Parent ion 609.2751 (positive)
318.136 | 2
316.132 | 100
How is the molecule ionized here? [2M+Na]+
Which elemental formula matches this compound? C16H20FNO3
What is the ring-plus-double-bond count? 7
Instrument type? Bruker timsTOF Pro 2
Energy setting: 20 eV
Collision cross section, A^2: 240.0
